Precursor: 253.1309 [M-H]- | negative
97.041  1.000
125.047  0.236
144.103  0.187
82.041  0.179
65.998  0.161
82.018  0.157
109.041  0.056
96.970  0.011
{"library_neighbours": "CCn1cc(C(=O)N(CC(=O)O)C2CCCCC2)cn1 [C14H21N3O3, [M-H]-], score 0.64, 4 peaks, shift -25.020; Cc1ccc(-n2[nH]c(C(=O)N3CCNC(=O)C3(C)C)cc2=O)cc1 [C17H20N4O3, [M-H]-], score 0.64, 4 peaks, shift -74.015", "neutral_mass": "254.1379", "formula": "C11H18N4O3", "fragments": "144.103 C7H14NO2-, 125.047 C4H5N4O-, 82.041 C3H4N3-", "groups": "carboxylic acid; amide", "name": "3-ethyl-3-[(1-methyl-1H-1,2,3-triazol-4-yl)formamido]pentanoic acid", "smiles": "CCC(CC)(CC(=O)O)NC(=O)c1cn(C)nn1", "instrument": "Bruker timsTOF Pro 2", "collision_energy": "40 eV", "ccs": "162.3"}
